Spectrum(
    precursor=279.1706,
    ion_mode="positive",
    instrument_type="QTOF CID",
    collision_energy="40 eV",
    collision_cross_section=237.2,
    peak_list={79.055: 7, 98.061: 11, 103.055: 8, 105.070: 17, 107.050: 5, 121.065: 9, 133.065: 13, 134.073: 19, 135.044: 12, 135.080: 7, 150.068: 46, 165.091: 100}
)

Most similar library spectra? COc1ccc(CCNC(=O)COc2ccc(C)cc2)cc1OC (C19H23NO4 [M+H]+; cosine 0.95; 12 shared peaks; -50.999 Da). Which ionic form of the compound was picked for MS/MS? [M+H]+. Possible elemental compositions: C15H22N2O3 (+1.0 ppm), C8H19FN8O2 (+6.6 ppm), C13H19FN6 (-7.9 ppm), C15H22F4 (-8.8 ppm); 13 CHNOPSFCl formulas within 10 ppm. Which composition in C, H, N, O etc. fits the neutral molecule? C15H22N2O3. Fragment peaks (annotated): 165.091 C10H13O2+, 150.068 C9H10O2+, 134.073 C9H10O+. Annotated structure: COc1ccc(C(C)NC(=O)N2CCCC2)cc1OC.
